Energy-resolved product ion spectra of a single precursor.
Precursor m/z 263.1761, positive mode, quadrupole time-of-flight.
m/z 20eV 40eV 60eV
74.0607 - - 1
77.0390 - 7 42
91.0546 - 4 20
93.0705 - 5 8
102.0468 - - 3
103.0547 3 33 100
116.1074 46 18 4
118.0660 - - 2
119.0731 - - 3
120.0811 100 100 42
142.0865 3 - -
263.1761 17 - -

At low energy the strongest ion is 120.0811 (C8H10N+), but at high energy 103.0547 (C8H7+) outgrows it.
1. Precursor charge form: [M+H]+
2. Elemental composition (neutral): C15H22N2O2
3. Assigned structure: CCC1CN(C(=O)C(N)Cc2ccccc2)CCO1
